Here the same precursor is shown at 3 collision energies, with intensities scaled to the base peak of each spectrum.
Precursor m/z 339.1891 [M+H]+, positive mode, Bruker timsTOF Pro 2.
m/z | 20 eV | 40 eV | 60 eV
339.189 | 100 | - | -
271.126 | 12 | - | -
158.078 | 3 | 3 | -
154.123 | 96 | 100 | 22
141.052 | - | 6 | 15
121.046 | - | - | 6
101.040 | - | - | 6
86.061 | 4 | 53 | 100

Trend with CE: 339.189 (C18H25F2N2O2+) dominant early, 86.061 (C4H8NO+) dominant late.
{"formula": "C18H24F2N2O2", "smiles": "O=C(NCCc1c(F)cccc1F)C1COCCN1C1CCCC1"}
